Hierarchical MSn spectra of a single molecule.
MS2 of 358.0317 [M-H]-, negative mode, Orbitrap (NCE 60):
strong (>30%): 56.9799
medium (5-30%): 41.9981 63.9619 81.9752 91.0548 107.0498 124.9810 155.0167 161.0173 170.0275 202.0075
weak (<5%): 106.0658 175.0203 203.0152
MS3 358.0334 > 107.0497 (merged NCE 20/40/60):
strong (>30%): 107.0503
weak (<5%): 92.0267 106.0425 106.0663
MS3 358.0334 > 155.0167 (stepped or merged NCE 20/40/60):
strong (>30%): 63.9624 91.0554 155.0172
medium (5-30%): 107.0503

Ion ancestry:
C16H12N3O3S2- -(C9H5N3OS)-> C7H7O2S-
Formula: C16H13N3O3S2
Structure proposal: Cc1ccc(S(=O)(=O)NC(=O)c2csc(-c3ccccn3)n2)cc1
